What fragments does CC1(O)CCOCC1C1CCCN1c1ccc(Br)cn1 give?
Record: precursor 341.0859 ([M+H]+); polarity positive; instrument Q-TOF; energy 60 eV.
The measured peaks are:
m/z;I(rel);label
117.058;5;C8H7N+
131.062;21;C8H7N2+
144.070;8;C9H8N2+
145.077;19;C9H9N2+
155.945;83;C5H3BrN+
172.971;5;C5H6BrN2+
182.956;13;C6H4BrN2+
184.971;16;C6H6BrN2+
196.971;8;C7H6BrN2+
208.971;10;C8H6BrN2+
209.979;26;C8H7BrN2+
222.987;14;C9H8BrN2+
225.002;100;C9H10BrN2+
CCS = 166.5
